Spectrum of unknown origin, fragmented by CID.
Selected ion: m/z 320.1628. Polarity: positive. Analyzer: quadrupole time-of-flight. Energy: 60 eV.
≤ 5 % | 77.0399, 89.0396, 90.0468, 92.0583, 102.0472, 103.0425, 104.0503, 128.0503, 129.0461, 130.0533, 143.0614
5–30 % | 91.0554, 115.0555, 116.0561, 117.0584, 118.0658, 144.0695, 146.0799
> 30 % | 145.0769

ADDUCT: [M+H]+
NEUTRAL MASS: 319.1545
PRECURSOR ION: C17H18N7+
FRAGMENTS: 145.0769 C9H9N2+; 144.0695 C9H8N2+; 143.0614 C9H7N2+; 91.0554 C7H7+
DIAGNOSTIC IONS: 91.0554 = benzyl/tropylium; 77.0399 = phenyl
FORMULA: C17H17N7
RDBE: 13
GROUPS: aniline nitrogen; benzene ring; imidazole; pyrazole; pyrimidine
SMILES: n1cn(C2CC2)c2ncnc(NCc3ccc4cnn(C)c4c3)c12
